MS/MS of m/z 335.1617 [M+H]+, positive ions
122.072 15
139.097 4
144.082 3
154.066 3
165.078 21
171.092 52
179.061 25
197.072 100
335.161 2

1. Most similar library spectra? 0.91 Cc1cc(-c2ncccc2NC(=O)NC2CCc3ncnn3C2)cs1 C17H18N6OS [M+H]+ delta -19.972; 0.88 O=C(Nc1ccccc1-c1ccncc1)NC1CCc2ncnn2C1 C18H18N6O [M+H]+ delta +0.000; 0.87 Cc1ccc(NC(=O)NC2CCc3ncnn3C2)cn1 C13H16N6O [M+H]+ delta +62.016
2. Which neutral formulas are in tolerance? C18H18N6O (+0.6 ppm), C17H28ClFOS (+3.2 ppm), C15H22N6OS (-9.4 ppm); 49 CHNOPSFCl formulas within 10 ppm
3. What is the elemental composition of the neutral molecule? C18H18N6O
4. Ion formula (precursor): C18H19N6O+
5. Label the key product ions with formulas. 197.072 C12H9N2O+, 179.061 C12H7N2+, 171.092 C11H11N2+, 165.078 C7H9N4O+, 122.072 C6H8N3+
6. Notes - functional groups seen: urea, benzene ring, pyridine
7. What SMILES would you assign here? c1ccccc1-c1ncccc1NC(=O)NC1CCc2ncnn2C1
8. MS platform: Bruker timsTOF Pro 2
9. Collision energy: 40 eV
10. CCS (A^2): 181.8
